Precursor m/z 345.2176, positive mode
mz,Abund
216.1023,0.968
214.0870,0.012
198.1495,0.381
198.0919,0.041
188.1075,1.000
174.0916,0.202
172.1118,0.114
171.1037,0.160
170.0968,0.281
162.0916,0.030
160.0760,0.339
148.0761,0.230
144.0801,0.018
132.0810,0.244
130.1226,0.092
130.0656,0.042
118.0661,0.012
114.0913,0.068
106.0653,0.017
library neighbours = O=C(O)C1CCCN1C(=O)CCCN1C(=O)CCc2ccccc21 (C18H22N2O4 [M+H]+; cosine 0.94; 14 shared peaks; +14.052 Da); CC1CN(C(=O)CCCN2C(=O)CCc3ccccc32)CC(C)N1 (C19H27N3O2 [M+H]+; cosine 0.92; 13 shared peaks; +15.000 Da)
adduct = [M+H]+
neutral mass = 344.2100
formula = C20H28N2O3
fragments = 216.1023 C13H14NO2+, 198.1495 C11H20NO2+, 188.1075 C12H14NO+
name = N-ethyl-4-(2-oxo-1,2,3,4-tetrahydroquinolin-1-yl)-N-[(oxolan-3-yl)methyl]butanamide
smiles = c1cccc2c1N(CCCC(=O)N(CC)CC1CCOC1)C(=O)CC2
instrument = Bruker timsTOF Pro 2
collision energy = 40 eV
ccs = 184.9
